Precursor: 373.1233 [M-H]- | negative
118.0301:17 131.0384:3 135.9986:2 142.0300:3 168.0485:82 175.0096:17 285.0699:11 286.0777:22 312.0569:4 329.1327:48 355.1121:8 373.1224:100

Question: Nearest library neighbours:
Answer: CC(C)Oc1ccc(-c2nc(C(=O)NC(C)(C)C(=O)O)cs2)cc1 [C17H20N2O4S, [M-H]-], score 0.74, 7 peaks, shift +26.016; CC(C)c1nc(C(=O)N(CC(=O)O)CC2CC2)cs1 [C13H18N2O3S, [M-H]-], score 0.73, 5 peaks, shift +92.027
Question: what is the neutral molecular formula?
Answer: C19H22N2O4S
Question: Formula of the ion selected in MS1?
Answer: C19H21N2O4S-
Question: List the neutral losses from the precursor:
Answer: H2O (water) to 355.1121; CO2 (carbon dioxide) to 329.1327
Question: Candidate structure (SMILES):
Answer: CC(C)Oc1ccc(-c2nc(C(=O)N3CCCCC3C(=O)O)cs2)cc1
Question: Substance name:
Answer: 1-{2-[4-(propan-2-yloxy)phenyl]-1,3-thiazole-4-carbonyl}piperidine-2-carboxylic acid
Question: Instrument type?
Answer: Bruker timsTOF Pro 2
Question: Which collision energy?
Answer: 20/40/60 eV combined
Question: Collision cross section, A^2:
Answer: 207.1
